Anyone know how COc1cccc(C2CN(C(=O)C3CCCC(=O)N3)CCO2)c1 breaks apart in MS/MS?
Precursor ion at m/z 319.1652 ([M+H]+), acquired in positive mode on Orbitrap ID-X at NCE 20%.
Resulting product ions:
# LARGE [>30%]
319.165 [C17H23N2O4+], 197.092 [C9H13N2O3+], 194.117 [C11H16NO2+], 98.060 [C5H8NO+]
# MEDIUM [5-30%]
230.118 [C14H16NO2+], 222.113 [C12H16NO3+]
# SMALL [<5%]
301.155 [C17H21N2O3+], 211.108 [C10H15N2O3+], 176.107 [C11H14NO+], 169.097 [C8H13N2O2+], 72.044 [C3H6NO+], 44.050 [C2H6N+]
